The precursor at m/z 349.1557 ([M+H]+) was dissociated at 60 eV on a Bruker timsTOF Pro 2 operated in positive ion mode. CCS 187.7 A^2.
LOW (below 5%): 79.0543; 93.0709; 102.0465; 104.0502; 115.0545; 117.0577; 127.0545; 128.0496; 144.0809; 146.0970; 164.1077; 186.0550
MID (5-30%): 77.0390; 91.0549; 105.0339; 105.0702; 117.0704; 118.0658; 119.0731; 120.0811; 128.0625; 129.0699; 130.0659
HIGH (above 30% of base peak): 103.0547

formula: C21H20N2O3
smiles: O=C(Cc1coc(-c2ccccc2)n1)N1CCOC(c2ccccc2)C1
